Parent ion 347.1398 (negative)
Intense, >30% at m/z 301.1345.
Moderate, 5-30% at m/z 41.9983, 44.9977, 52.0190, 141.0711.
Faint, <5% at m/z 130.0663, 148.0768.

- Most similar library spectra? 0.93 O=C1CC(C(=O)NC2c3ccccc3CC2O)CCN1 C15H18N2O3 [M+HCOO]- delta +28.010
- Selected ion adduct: [M+HCOO]-
- Anyone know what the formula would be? C20H18N2O
- From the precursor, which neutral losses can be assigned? CH2O2 (formic acid from the adduct) to 301.1345
- How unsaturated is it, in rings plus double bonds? 13
- Which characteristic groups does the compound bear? amide; benzene ring
- Connectivity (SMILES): c1cccc2c(C=NNC(=O)CCc3ccccc3)cccc12
- MS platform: Orbitrap ID-X
- Collision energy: merged NCE 15/20/60
